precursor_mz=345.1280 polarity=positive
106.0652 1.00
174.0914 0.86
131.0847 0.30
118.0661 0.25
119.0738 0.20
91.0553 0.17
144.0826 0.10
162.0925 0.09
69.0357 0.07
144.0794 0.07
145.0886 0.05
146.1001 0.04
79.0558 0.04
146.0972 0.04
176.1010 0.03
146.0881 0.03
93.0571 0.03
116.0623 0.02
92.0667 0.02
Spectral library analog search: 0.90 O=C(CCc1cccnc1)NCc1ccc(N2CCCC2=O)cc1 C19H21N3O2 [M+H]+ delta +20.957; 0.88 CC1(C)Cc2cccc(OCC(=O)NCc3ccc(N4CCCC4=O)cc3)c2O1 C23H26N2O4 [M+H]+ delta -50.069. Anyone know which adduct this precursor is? [M+H]+. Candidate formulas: C18H18ClFN4 (+0.9 ppm), C9H25N6O2PS2 (-3.1 ppm), C18H20N2O3S (+3.7 ppm); 77 CHNOPSFCl formulas within 10 ppm. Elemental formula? C18H20N2O3S. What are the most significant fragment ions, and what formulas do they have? 174.0914 C11H12NO+; 162.0925 C10H12NO+; 144.0794 C10H10N+; 131.0847 C10H11+; 119.0738 C8H9N+; 118.0661 C8H8N+; 106.0652 C7H8N+; 91.0553 C7H7+. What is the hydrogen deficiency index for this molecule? 10. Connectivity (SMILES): C(NC(=O)CSc1ccoc1C)c1ccc(N2CCCC2=O)cc1. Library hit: 2-[(2-methylfuran-3-yl)sulfanyl]-N-{[4-(2-oxopyrrolidin-1-yl)phenyl]methyl}acetamide. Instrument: Bruker timsTOF Pro 2. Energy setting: 60 eV. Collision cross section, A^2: 174.9.
